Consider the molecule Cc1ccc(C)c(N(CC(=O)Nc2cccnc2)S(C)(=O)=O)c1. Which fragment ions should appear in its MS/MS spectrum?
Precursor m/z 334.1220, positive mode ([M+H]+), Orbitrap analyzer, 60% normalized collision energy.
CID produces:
pic 118.077 / 2 (C9H10+)
pic 120.081 / 27 (C8H10N+)
pic 121.039 / 100 (C6H5N2O+)
pic 134.096 / 30 (C9H12N+)
pic 135.104 / 37 (C9H13N+)
